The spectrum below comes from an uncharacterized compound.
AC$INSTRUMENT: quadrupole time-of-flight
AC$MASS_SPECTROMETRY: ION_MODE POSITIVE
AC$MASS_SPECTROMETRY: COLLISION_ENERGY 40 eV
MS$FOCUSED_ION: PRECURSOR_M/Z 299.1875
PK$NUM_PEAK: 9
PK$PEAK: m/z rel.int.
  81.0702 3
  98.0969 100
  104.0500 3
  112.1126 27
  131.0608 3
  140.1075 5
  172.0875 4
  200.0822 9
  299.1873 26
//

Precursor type [M+H]+; M(neutral) = 299.1875 - 1.0073 = 298.1802 Da.
Exam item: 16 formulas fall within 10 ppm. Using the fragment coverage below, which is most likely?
C17H22N4O +2.9 ppm, 100%
C12H22F4N4 +7.3 ppm, 91%
C10H19FN10 +8.1 ppm, 94%
C17H22N4O is favoured by the fragmentation data (+2.9 ppm; RDBE 9).
Fragment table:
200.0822 C11H10N3O+, loss of C6H13N
172.0875 C10H10N3+, loss of C7H13NO
140.1075 C8H14NO+, loss of C9H9N3
112.1126 C7H14N+, loss of C10H9N3O
98.0969 C6H12N+, loss of C11H11N3O
81.0702 C6H9+, loss of C11H14N4O
Pieces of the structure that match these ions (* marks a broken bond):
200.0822 *C(=O)Cn1nc(C)nc1-c1ccccc1
172.0875 *Cn1nc(C)nc1-c1ccccc1
140.1075 *CC(=O)N1CCCCCC1
98.0969 *N1CCCCCC1
Annotation: Cc1nc(-c2ccccc2)n(CC(=O)N2CCCCCC2)n1, C17H22N4O
